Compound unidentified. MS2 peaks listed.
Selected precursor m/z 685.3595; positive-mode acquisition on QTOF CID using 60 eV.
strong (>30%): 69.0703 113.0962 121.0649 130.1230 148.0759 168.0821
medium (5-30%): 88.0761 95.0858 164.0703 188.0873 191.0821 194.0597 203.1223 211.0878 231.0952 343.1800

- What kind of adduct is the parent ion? [2M+H]+
- Composition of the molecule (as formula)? C17H24F2N2O3
- Substructures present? urea; benzene ring
- Structure, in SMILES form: C1(NC(=O)NCCc2ccccc2OC(F)F)CC(C)OC(C)C1
